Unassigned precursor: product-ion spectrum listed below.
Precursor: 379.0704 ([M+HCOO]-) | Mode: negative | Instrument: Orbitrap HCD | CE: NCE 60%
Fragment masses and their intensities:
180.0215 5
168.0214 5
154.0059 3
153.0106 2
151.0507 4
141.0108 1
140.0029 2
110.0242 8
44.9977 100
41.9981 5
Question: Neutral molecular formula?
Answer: C16H15ClN2O4
Question: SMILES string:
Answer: c1cc2c(cc1Cl)CN(CCNC(=O)c1ccoc1)C(=O)CO2
